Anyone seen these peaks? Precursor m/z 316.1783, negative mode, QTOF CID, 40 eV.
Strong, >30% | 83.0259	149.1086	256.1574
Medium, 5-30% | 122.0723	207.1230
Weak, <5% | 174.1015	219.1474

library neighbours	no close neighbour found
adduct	[M-H]-
candidate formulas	C16H23N5O2 (+1.3 ppm), C15H28ClN3O2 (-4.5 ppm), C11H23F4N5O (+5.4 ppm); 15 CHNOPSFCl formulas within 10 ppm
formula	C16H23N5O2
fragments	256.1574 C14H18N5-; 149.1086 C9H13N2-; 122.0723 C6H8N3-; 83.0259 C3H3N2O-
smiles	c1c(C(=O)NC(C)(C)c2noc(C)n2)n[nH]c1C1CCCCC1
